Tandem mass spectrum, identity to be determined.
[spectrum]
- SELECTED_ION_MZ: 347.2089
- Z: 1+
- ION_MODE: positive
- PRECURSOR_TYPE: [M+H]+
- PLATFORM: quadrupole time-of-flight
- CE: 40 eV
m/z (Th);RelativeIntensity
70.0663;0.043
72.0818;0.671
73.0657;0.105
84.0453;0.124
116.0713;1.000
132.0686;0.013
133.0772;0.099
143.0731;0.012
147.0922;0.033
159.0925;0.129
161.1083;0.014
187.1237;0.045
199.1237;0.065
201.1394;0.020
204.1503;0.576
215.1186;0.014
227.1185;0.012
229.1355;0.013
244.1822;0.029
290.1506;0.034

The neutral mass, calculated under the [M+H]+ assumption, is 347.2089 - 1.0073 = 346.2016 Da.
Filtering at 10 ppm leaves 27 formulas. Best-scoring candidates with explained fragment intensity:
C9H28FN8O3P +3.0 ppm, 89%
C18H26N4O3 +3.3 ppm, 100%
C12H27N8O2P +6.3 ppm, 94%
C13H24F2N8O -7.2 ppm, 94%
C11H23FN10O2 +7.7 ppm, 96%
Fragments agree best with C18H26N4O3, which has 8 rings plus double bonds and a +3.3 ppm error.
Interpretation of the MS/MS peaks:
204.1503 C12H18N3+, loss of C6H9NO3
199.1237 C13H15N2+, loss of C5H12N2O3
187.1237 C12H15N2+, loss of C6H12N2O3
159.0925 C10H11N2+, loss of C8H16N2O3
133.0772 C8H9N2+, loss of C10H18N2O3
116.0713 C5H10NO2+, loss of C13H17N3O
84.0453 C4H6NO+, loss of C14H21N3O2
73.0657 C4H9O+, loss of C14H18N4O2
72.0818 C4H10N+, loss of C14H17N3O3
Explained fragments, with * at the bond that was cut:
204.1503 *Nc1ccc2c(ccn2CCN(C)C)c1
187.1237 *c1ccc2c(ccn2CCN(C)C)c1
159.0925 *CCn1ccc2cc(N*)ccc21
133.0772 *Nc1ccc2c(ccn2*)c1
Assigned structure COC(=O)NC(C)(C)C(=O)Nc1ccc2c(ccn2CCN(C)C)c1; molecular formula C18H26N4O3.
